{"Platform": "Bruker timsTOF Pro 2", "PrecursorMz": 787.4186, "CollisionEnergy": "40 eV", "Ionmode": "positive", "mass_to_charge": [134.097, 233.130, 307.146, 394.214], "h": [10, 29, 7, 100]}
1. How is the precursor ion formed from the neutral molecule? [2M+H]+
2. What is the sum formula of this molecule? C23H27N3O3
3. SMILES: Cc1c(NCC(=O)N2c3ccccc3CC2C)cccc1C(=O)N1CCOCC1
4. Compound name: 1-(2-methyl-2,3-dihydro-1H-indol-1-yl)-2-{[2-methyl-3-(morpholine-4-carbonyl)phenyl]amino}ethan-1-one
